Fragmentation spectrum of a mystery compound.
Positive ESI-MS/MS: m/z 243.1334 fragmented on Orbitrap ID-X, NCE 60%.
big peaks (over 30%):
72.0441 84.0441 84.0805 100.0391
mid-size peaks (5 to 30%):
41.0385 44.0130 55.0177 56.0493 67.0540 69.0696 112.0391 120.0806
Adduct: [M+H]+
Fragments: 100.0391 C4H6NO2+; 84.0805 C5H10N+; 72.0441 C3H6NO+
Formula: C11H18N2O4
Rdbe: 4
Smiles: CC(=O)N(O)CCCCCN1C(=O)CCC1=O
Name: UNII-73HDP58ZFK
